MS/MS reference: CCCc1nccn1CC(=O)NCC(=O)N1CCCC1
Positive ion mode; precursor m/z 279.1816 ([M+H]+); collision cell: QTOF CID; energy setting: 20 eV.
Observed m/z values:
151.087[20] <C8H11N2O+>, 169.098[8] <C8H13N2O2+>, 180.114[61] <C9H14N3O+>, 208.109[24] <C10H14N3O2+>, 279.182[100] <C14H23N4O2+>
